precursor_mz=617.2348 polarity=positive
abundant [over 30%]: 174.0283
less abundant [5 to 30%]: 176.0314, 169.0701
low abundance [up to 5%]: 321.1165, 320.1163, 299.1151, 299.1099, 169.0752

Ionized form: [2M+Na]+
What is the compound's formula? C15H15N5O2
Write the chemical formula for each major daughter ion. 174.0283 C6H5N3NaO2+
Can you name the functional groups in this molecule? nitrile; urea; benzene ring
Which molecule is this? 3-[(4-cyanophenyl)methyl]-3-methyl-1-(4-methyl-3-oxo-3,4-dihydropyrazin-2-yl)urea
Putative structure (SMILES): CN(Cc1ccc(C#N)cc1)C(=O)Nc1nccn(C)c1=O
Instrument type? Bruker timsTOF Pro 2
Collision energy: 60 eV
CCS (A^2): 240.0
